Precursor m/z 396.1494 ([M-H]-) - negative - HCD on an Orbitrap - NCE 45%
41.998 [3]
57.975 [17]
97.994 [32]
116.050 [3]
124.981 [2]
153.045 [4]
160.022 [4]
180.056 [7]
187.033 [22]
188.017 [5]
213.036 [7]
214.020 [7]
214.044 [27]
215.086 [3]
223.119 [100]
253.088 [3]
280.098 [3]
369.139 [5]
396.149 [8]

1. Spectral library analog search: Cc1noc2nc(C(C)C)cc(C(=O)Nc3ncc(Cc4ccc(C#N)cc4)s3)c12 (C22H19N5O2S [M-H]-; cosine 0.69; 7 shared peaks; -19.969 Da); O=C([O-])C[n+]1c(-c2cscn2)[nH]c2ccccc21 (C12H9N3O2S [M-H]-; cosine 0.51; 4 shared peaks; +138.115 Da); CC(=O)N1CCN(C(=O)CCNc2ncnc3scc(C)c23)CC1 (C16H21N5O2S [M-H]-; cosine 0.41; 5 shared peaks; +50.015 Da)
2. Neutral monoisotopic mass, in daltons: 397.1572
3. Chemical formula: C20H23N5O2S
4. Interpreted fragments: 369.139 C19H21N4O2S-, 214.044 C11H8N3S-, 187.033 C10H7N2S-, 97.994 C3H2N2S-
5. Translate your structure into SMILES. CN(C)C(=O)N1CCC(C(=O)Nc2ncc(Cc3ccc(C#N)cc3)s2)CC1
